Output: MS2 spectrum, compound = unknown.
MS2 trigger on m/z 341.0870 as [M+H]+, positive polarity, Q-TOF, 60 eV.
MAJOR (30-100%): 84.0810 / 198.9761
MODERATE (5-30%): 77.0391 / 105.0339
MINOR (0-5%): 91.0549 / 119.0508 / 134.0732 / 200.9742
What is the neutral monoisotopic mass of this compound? 340.0786. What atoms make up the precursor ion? C15H22BrN2O2+. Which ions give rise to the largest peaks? 198.9761 C8H8BrO+, 134.0732 C9H10O+, 105.0339 C7H5O+, 84.0810 C5H10N+, 77.0391 C6H5+. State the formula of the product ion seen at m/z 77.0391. C6H5+. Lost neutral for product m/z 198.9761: C7H14N2O. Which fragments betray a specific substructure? 91.0549 = benzyl/tropylium, 77.0391 = phenyl. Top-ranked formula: C15H21BrN2O2. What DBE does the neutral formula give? 6. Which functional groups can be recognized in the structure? amide, methoxy, primary amine, benzene ring, pyrrolidine, aryl bromide. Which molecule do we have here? 1-[2-(aminomethyl)pyrrolidin-1-yl]-3-(3-bromo-4-methoxyphenyl)propan-1-one. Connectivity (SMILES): COc1ccc(CCC(=O)N2CCCC2CN)cc1Br.
